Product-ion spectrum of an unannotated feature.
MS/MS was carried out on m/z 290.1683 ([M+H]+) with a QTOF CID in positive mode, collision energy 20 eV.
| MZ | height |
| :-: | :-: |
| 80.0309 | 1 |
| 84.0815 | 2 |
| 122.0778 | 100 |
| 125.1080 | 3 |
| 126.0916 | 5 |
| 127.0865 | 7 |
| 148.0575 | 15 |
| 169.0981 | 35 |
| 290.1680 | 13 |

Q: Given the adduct [M+H]+, what is the neutral mass? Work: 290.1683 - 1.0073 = 289.1610 Da.
Within 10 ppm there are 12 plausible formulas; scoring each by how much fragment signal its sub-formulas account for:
C10H22F3N3O3 -1.0 ppm, 61%
C13H21F2N3O2 +2.9 ppm, 76%
C8H22ClF2N7 +5.9 ppm, 61%
C8H19F4N7 -9.6 ppm, 61%
m/z 148.0575 -> C6H8F2NO+ (from C13H21F2N3O2); no match within C8H19F4N7.
Assigned: C13H21F2N3O2; ppm error +2.9; rings + double bonds 4.
Breaking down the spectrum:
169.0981 C8H13N2O2+, loss of C5H9F2N
148.0575 C6H8F2NO+, loss of C7H14N2O
127.0865 C6H11N2O+, loss of C7H11F2NO
126.0916 C7H12NO+, loss of C6H10F2N2O
122.0778 C5H10F2N+, loss of C8H12N2O2
The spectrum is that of (2S)-N-(1-acetylpiperidin-4-yl)-2-(difluoromethyl)pyrrolidine-1-carboxamide, C13H21F2N3O2, SMILES O=C(NC1CCN(C(C)=O)CC1)N1CCCC1C(F)F.
